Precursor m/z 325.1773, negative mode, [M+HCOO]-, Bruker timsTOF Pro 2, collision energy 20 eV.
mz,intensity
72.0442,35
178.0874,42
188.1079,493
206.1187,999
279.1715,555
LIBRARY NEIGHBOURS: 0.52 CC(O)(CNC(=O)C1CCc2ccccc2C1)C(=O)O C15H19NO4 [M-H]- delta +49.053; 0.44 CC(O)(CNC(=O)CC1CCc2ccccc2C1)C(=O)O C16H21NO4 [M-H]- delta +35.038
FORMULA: C15H24N2O3
SMILES: CNC(=O)CC1(O)CCCN(C(=O)C(C)=C2CCC2)C1
